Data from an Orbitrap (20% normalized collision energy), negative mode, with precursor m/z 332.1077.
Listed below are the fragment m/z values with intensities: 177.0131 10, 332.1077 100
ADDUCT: [M-H]-
CANDIDATE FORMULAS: C8H21ClFN7O2S (-0.1 ppm), C16H19N3O3S (+0.8 ppm), C11H22F2NO6P (-0.9 ppm), C9H25ClN5O2PS (-1.6 ppm), C11H22F3N3OS2 (-2.0 ppm); 35 CHNOPSFCl formulas within 5 ppm
FORMULA: C16H19N3O3S
PRECURSOR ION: C16H18N3O3S-
FRAGMENTS: 177.0131 C8H5N2OS-
SMILES: CCOC(=O)N1CCC(n2c(=S)[nH]c3ccccc3c2=O)CC1
